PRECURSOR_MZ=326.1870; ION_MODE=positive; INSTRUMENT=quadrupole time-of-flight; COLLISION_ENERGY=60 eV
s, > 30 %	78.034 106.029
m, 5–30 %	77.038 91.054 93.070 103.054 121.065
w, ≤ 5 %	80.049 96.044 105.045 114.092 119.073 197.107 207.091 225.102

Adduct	[M+H-H2O]+
Formula	C19H25N3O3
Smiles	Cc1ccc(N2CCC(C(=O)N3CCC4C(C3)C4C(=O)O)CC2)nc1
